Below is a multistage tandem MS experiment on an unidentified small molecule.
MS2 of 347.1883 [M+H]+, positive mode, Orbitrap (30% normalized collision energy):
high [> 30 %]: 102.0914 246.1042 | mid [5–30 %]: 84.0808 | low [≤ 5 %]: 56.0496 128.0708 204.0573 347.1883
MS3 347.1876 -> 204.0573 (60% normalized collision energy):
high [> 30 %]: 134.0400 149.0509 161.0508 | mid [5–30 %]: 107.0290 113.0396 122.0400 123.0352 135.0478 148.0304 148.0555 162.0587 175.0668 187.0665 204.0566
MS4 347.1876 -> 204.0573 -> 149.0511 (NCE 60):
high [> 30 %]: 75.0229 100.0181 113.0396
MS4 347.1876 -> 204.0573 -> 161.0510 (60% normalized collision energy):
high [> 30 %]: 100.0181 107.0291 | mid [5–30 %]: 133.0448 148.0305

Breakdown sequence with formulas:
C18H24FN4O2+ -(C8H17NO)-> C10H7FN3O+ -(C2HNO)-> C8H6FN2+
C18H24FN4O2+ -(C8H17NO)-> C10H7FN3O+ -(CHNO)-> C9H6FN2+
Question: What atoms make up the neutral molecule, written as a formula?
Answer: C18H23FN4O2
Question: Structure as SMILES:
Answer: CCCc1c(NC(=O)N2CCC(O)CC2)cnn1-c1cccc(F)c1
